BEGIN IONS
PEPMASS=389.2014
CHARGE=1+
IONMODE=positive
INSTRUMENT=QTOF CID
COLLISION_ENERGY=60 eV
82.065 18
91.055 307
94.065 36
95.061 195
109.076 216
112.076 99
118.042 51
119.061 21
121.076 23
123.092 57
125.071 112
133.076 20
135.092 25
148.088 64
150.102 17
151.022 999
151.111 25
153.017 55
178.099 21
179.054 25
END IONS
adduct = [M+H]+
formula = C20H28N4O2S
smiles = CCSCc1ccccc1C(=O)NCC1OCCN(C)C1c1cnn(C)c1
name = rac-2-[(ethylsulfanyl)methyl]-N-{[(2R,3R)-4-methyl-3-(1-methyl-1H-pyrazol-4-yl)morpholin-2-yl]methyl}benzamide
